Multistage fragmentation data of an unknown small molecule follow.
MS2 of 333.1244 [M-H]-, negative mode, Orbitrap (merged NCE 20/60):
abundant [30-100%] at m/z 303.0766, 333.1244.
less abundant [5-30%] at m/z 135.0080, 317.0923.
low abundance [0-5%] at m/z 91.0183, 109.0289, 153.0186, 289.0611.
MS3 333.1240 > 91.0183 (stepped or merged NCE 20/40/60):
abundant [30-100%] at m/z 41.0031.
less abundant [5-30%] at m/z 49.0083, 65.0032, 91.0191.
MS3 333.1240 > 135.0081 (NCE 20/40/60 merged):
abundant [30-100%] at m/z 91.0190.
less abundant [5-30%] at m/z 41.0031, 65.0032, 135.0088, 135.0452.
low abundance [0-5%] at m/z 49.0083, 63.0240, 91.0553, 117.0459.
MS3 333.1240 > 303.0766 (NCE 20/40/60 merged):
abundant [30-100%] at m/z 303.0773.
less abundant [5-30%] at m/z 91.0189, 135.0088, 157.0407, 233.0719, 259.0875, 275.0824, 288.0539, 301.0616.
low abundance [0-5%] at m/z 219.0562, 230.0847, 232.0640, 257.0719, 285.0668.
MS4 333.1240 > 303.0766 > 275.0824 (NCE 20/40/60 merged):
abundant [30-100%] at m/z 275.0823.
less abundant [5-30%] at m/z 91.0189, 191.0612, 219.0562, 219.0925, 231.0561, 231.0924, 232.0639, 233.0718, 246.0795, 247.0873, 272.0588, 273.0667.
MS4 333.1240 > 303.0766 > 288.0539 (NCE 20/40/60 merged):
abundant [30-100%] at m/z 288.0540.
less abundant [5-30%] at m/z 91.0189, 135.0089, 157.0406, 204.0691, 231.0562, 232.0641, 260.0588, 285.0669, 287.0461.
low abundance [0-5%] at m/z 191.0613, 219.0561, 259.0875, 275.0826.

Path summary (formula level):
C20H17N2O3- -(C2H6)-> C18H11N2O3- -(CO)-> C17H11N2O2-
C20H17N2O3- -(C2H6)-> C18H11N2O3- -(CH3)-> C17H8N2O3-
Question: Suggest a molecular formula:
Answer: C20H18N2O3
Question: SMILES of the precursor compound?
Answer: CC(C)c1oc2cc(O)ccc2c(=O)c1-c1nc2ccccc2n1C
